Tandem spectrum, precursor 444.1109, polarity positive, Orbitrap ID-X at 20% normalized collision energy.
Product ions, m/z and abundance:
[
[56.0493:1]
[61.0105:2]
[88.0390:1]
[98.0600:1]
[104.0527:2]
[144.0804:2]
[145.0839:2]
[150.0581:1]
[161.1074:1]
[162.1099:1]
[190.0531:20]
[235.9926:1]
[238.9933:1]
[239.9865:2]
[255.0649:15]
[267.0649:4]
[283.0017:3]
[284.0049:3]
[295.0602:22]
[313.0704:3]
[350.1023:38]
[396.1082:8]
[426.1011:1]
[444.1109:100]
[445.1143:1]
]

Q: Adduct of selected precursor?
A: [M+H]+
Q: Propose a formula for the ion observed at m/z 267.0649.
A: C16H11O4+
Q: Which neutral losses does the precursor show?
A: CH4S (methanethiol) to 396.1082
Q: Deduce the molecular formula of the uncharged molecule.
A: C22H21NO7S
Q: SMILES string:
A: CSCCC(NC(=O)COc1cc(O)c2c(=O)cc(-c3ccccc3)oc2c1)C(=O)O
